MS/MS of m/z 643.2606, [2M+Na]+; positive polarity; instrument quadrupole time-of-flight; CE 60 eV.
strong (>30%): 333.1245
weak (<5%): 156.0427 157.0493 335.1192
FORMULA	C15H22N2O3S
FRAGMENTS	333.1245 C15H22N2NaO3S+
GROUPS	amide, sulfonamide, benzene ring, piperidine
SMILES	CCS(=O)(=O)N1CCCCC1CNC(=O)c1ccccc1
